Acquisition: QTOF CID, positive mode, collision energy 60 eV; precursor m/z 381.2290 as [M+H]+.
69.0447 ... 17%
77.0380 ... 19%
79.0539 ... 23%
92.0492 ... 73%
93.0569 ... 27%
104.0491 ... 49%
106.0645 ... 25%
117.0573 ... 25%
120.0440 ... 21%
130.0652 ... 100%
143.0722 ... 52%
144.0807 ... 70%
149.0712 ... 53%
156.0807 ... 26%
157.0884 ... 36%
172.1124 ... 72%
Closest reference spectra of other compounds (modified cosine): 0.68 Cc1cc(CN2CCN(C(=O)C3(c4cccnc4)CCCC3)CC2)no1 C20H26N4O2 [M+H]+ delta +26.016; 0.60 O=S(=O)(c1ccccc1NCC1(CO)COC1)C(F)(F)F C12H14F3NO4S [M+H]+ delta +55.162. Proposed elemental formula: C22H28N4O2. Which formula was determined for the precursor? C22H29N4O2+. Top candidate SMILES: O=C(NC1CC(Cn2ccnc2)CC1O)C1(c2cccnc2)CC2(CCC2)C1.
